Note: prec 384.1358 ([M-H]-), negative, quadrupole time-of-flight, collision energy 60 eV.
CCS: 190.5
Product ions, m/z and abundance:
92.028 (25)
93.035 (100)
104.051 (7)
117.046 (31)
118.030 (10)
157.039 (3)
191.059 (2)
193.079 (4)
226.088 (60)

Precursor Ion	C23H18N3O3-
Formula	C23H19N3O3
Smiles	N#Cc1ccccc1NC(=O)COc1cccc(C(=O)NCc2ccccc2)c1
Name	N-benzyl-3-{[(2-cyanophenyl)carbamoyl]methoxy}benzamide
